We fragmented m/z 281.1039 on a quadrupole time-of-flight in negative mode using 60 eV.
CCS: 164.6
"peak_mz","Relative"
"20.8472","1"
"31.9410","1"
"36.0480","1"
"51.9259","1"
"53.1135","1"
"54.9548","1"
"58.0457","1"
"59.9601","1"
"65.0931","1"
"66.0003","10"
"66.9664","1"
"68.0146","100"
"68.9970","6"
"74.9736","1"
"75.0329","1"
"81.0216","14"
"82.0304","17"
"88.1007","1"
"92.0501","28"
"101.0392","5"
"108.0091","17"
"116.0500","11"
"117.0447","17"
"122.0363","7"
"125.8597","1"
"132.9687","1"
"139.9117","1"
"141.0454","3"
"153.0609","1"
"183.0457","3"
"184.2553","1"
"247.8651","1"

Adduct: [M-H]-
Formula: C15H14N4O2
Groups: amide; benzene ring; pyrazole
Smiles: o1ccc(CC(=O)Nc2c(C)cnn2-c2ccccc2)n1
